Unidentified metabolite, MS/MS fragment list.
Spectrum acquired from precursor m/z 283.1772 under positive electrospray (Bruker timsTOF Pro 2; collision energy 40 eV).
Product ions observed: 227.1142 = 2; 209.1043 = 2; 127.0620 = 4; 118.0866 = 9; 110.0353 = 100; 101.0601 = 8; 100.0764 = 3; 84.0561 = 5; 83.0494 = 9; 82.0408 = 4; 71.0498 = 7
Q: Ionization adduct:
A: [M+H]+
Q: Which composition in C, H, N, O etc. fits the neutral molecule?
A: C13H22N4O3
Q: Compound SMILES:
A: CC(C)(C)n1cc(NC(=O)NC2(CO)CCOC2)cn1
